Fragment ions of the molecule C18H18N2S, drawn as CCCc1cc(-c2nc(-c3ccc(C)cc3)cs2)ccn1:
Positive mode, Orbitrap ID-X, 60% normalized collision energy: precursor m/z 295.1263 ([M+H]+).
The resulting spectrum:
266.0875 999 C16H14N2S+
148.0340 200
295.1271 156 C18H19N2S+
147.0261 78
265.0799 67 C16H13N2S+
279.0955 38 C17H15N2S+
267.0956 25 C16H15N2S+
104.0619 24 C8H8+
